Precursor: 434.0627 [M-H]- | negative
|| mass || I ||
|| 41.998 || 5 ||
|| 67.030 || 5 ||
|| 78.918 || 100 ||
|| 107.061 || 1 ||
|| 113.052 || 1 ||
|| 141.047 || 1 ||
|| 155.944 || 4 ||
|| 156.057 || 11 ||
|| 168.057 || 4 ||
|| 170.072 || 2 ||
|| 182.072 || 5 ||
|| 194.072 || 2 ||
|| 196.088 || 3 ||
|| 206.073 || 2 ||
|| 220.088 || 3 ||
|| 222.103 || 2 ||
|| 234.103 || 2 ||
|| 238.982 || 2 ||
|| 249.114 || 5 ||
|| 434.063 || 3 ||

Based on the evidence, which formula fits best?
C18H19BrFN5O2
Peak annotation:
78.918 Br-; 41.998 CNO-
In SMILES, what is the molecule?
CCc1nc(N2CC3CN(C(=O)c4cncc(Br)c4)CC3C2)[nH]c(=O)c1F
Instrument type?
Orbitrap ID-X
Collision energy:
60% (normalized)
